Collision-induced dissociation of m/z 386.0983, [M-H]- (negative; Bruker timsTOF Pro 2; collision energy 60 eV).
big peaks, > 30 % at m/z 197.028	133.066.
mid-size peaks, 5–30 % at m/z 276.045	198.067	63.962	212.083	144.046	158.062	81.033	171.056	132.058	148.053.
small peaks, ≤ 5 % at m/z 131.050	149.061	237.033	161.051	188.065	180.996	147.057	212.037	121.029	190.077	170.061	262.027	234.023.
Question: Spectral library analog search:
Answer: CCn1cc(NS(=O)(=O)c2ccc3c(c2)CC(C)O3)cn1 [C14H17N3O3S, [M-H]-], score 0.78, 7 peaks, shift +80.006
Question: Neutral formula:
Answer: C19H18FN3O3S
Question: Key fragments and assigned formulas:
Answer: 276.045 C12H10N3O3S-, 197.028 C9H9O3S-, 133.066 C9H9O-, 131.050 C9H7O-, 63.962 O2S-
Question: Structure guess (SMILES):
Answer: CC1Cc2cc(S(=O)(=O)Nc3ccnn3Cc3ccc(F)cc3)ccc2O1
Question: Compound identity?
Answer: N-{1-[(4-fluorophenyl)methyl]-1H-pyrazol-5-yl}-2-methyl-2,3-dihydro-1-benzofuran-5-sulfonamide
